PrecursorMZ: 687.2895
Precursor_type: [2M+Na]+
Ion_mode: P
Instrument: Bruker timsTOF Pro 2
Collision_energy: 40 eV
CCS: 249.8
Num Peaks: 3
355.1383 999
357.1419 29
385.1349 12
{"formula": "C16H20N4O4"}
